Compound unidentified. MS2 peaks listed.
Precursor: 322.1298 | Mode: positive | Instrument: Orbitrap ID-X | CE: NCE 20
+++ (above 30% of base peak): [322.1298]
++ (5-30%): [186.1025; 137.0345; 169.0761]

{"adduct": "[M+H]+", "formula": "C17H15N5O2", "smiles": "O=C(Cn1ncccc1=O)NCc1cccnc1-c1cccnc1"}
